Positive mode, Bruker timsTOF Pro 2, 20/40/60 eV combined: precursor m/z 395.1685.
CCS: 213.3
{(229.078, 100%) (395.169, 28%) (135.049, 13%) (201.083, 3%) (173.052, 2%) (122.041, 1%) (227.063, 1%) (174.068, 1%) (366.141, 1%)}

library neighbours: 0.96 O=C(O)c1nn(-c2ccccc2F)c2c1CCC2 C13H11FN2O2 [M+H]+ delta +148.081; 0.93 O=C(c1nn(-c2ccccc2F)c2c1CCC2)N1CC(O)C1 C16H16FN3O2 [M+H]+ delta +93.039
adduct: [M+H]+
candidate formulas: C22H20F2N4O (+1.8 ppm), C11H28F2N6O3S2 (-5.1 ppm), C21H24F2O5 (+5.2 ppm), C17H27FO9 (-6.8 ppm); 122 CHNOPSFCl formulas within 10 ppm
formula: C22H20F2N4O
groups: amide, secondary amine, benzene ring, pyrazole, aryl fluoride
smiles: n1c(C(=O)Nc2ccc3c(c2F)CCNC3)c2c(n1-c1ccccc1F)CCC2
